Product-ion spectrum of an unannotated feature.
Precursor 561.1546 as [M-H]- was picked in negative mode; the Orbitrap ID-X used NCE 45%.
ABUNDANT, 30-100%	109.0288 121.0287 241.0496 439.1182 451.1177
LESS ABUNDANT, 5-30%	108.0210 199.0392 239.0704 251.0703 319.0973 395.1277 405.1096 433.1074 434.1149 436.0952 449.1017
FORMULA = C34H26O8
SMILES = CC1=CC2c3c(O)cc(-c4cc5ccc(O)cc5o4)cc3OC3(c4ccc(O)cc4O)Oc4cc(O)ccc4C(C1)C23
NAME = Albanol A
REPORTED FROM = Morus alba, Morus lhou, Sorocea bonplandii and 5 more
